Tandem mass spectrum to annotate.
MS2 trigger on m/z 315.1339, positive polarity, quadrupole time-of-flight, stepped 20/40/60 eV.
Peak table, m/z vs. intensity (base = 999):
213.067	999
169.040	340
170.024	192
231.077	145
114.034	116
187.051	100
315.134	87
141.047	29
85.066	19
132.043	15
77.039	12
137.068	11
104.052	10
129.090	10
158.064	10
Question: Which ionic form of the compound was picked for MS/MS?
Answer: [M+H]+
Question: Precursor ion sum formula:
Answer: C17H19N2O4+
Question: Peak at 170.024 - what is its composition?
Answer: C10H4NO2+
Question: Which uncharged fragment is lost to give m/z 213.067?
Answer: C5H10O2
Question: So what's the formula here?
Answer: C17H18N2O4
Question: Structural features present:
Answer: benzene ring, furan, pyrimidine
Question: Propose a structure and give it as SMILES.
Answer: C(Cn1cnc2c(oc3ccccc32)c1=O)OCC1CCCO1
